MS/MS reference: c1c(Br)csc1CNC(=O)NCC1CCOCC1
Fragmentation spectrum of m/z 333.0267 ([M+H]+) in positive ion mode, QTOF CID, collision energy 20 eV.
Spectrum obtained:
99.081:21[C6H11O+] 116.108:11[C6H14NO+] 142.087:6[C7H12NO2+] 174.922:100[C5H4BrS+] 191.948:11[C5H7BrNS+] 333.027:4[C12H18BrN2O2S+]
Collision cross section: 166.1
